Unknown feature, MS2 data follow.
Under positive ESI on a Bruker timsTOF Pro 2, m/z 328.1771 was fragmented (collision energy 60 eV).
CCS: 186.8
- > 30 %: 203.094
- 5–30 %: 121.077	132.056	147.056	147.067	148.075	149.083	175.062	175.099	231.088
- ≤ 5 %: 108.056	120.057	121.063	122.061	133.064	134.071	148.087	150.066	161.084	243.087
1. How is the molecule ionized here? [M+H]+
2. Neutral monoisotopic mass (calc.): 327.1695
3. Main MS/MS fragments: 203.094 C10H11N4O+; 175.062 C8H7N4O+; 149.083 C7H9N4+; 148.075 C9H10NO+; 121.077 C7H9N2+
4. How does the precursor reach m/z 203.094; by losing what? C7H11NO
5. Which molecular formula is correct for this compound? C17H21N5O2
6. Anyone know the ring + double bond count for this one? 10
7. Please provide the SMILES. O=C1CC(C(=O)Nc2cnc3[nH]nc(C)c3c2)CN1C1CCCC1
